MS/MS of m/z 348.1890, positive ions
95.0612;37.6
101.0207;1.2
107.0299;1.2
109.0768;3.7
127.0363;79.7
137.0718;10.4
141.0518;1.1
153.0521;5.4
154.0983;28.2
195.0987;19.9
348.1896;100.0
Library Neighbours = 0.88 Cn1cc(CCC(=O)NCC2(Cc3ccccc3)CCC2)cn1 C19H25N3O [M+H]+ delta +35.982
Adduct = [M+H]+
Neutral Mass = 347.1809
Candidate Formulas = C21H27ClFN (+0.3 ppm), C19H23F2N3O (+2.3 ppm), C13H26ClN7O2 (-5.6 ppm), C16H27F2N3OS (-7.4 ppm), C14H26FN5O2S (+7.5 ppm); 36 CHNOPSFCl formulas within 10 ppm
Formula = C19H23F2N3O
Precursor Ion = C19H24F2N3O+
Rdbe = 9
Smiles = Cn1nccc1CCC(=O)NC1(c2ccc(F)cc2F)CCCCC1
Instrument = Bruker timsTOF Pro 2
Collision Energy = 20/40/60 eV combined
Ccs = 177.6
